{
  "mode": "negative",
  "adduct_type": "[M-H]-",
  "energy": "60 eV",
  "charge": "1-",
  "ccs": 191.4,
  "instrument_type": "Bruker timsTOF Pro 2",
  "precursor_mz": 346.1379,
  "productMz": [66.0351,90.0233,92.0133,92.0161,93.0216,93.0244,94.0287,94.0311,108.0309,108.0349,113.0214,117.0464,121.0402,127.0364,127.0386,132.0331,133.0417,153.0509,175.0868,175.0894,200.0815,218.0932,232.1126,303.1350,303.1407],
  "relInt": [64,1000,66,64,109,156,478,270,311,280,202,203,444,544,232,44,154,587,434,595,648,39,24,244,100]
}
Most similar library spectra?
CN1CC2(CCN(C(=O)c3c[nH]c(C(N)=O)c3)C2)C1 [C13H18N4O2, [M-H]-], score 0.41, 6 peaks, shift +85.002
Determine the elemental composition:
C18H19F2N3O2
Identify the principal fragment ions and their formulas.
200.0815 C11H10N3O-, 153.0509 C9H7F2-, 127.0364 C7H5F2-
Total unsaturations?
10
Structural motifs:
amide; benzene ring; piperidine; aryl fluoride
Structure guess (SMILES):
NC(=O)c1cc(C(=O)N2CCC(Cc3ccc(F)c(F)c3)CC2)c[nH]1
Structure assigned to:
4-{4-[(3,4-difluorophenyl)methyl]piperidine-1-carbonyl}-1H-pyrrole-2-carboxamide
